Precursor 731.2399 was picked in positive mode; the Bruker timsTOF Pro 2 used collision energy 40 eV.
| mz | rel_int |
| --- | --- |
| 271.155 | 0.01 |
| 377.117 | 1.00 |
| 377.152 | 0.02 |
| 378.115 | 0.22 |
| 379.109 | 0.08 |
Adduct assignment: [2M+Na]+. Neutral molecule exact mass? 354.1249. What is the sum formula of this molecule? C16H22N2O5S.
